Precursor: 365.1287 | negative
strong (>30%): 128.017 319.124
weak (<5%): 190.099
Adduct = [M+HCOO]-
Candidate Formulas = C15H20N4O2S (-0.6 ppm), C7H22ClFN8OS (-1.5 ppm), C22H21Cl (-8.4 ppm), C17H18F2N2O2 (-9.8 ppm); 48 CHNOPSFCl formulas within 10 ppm
Formula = C15H20N4O2S
Neutral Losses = CH2O2 (formic acid from the adduct) to 319.124
Groups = amide; pyridine; thiazole
Smiles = Cc1sc(=O)n(CCC(=O)NCCNc2ccccn2)c1C
Name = 3-(4,5-dimethyl-2-oxo-2,3-dihydro-1,3-thiazol-3-yl)-N-{2-[(pyridin-2-yl)amino]ethyl}propanamide
Instrument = Bruker timsTOF Pro 2
Collision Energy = 20 eV
Ccs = 185.3
